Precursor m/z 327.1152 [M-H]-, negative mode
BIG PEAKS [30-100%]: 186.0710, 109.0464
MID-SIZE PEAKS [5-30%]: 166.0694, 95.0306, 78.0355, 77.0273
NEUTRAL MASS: 328.1223
CANDIDATE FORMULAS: C18H17FN2O3 (+0.5 ppm), C19H21O3P (-1.1 ppm), C8H15F3N8O3 (+1.7 ppm), C11H22F2N4OS2 (+6.6 ppm), C8H21ClN8O2S (+8.6 ppm); 59 CHNOPSFCl formulas within 10 ppm
FORMULA: C18H17FN2O3
PRECURSOR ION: C18H16FN2O3-
SMILES: c1cnc(C(=O)O)cc1C(=O)N(Cc1ccccc1F)CC1CC1
INSTRUMENT: Bruker timsTOF Pro 2
COLLISION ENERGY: 40 eV
CCS: 182.8
